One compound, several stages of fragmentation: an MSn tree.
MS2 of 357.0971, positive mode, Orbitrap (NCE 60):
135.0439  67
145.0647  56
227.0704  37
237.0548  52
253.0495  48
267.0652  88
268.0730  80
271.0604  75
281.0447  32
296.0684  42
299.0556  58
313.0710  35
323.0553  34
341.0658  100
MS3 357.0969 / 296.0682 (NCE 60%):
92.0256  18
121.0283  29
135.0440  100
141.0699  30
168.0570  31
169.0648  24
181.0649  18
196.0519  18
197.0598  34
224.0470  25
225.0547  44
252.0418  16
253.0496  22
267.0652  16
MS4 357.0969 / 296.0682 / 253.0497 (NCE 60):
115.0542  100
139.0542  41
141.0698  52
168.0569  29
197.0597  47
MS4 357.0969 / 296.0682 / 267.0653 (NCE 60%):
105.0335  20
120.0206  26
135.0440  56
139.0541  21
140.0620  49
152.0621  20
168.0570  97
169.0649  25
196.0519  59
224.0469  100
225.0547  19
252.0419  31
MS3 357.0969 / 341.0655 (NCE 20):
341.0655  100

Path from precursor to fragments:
C19H17O7+, minus C2H5O2 gives C17H12O5+, minus C2H3O gives C15H9O4+
C19H17O7+, minus C2H5O2 gives C17H12O5+, minus CHO gives C16H11O4+
C19H17O7+, minus CH4 gives C18H13O7+
Ion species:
[M+H]+
Molecular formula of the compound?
C19H16O7
Can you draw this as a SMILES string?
COc1ccc(-c2oc3cc4c(c(OC)c3c(=O)c2OC)OCO4)cc1
